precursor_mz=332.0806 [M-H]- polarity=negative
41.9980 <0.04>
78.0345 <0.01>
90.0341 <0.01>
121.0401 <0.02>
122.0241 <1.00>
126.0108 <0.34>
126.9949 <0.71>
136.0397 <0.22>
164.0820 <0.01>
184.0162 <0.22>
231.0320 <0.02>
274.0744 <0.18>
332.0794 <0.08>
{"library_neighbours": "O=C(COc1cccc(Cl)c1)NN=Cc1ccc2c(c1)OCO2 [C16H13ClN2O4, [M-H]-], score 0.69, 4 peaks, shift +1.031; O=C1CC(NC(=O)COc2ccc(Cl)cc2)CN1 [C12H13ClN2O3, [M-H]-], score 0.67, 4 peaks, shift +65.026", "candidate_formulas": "C16H16ClN3O3 (-0.4 ppm), C13H20Cl2F3NO (+1.4 ppm), C8H20ClN5O5S (+1.5 ppm), C11H13F2N5O5 (-1.8 ppm), C17H11F4N3 (-3.1 ppm); 32 CHNOPSFCl formulas within 5 ppm", "formula": "C16H16ClN3O3", "fragments": "184.0162 C8H7ClNO2-, 126.9949 C6H4ClO-, 41.9980 CNO-", "rdbe": "10", "name": "N-{2-[2-(2-Chloro-phenoxy)-acetylamino]-ethyl}-nicotinamide", "smiles": "c1cncc(C(=O)NCCNC(=O)COc2ccccc2Cl)c1", "instrument": "Orbitrap ID-X", "collision_energy": "NCE 20/30/60 merged"}
